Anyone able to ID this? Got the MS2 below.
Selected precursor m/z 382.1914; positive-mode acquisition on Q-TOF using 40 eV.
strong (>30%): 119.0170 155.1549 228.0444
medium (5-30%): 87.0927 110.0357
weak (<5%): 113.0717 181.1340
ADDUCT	[M+H]+
FORMULA	C17H27N5O3S
RDBE	7
SMILES	O=C(Nc1ccnn1C1CCS(=O)(=O)C1)N1CCN(C2CCCC2)CC1
NAME	4-cyclopentyl-N-[1-(1,1-dioxo-1lambda6-thiolan-3-yl)-1H-pyrazol-5-yl]piperazine-1-carboxamide
